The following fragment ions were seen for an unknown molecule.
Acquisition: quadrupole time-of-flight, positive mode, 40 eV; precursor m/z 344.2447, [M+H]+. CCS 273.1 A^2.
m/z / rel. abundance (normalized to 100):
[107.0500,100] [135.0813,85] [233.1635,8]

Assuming [M+H]+, subtracting the adduct gives 344.2447 - 1.0073 = 343.2374 Da for the neutral.
The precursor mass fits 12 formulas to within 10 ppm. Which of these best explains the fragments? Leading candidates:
C11H31ClFN9 -0.2 ppm, 96%
C19H29N5O +0.6 ppm, 100%
C19H34FNOS +8.5 ppm, 100%
Coverage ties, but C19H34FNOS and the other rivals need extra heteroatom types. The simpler C19H29N5O is right (+0.6 ppm; RDBE 8).
The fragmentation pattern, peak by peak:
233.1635 C14H21N2O+, loss of C5H9N3
135.0813 C9H11O+, loss of C10H19N5
107.0500 C7H7O+, loss of C12H23N5; hydroxybenzyl
Matched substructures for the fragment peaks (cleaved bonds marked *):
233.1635 *CN1CCN(Cc2ccc(OCC)cc2)CC1
135.0813 *Cc1ccc(OCC)cc1
Everything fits CCOc1ccc(CN2CCN(Cc3nnc(CC)n3C)CC2)cc1, a C19H29N5O molecule.
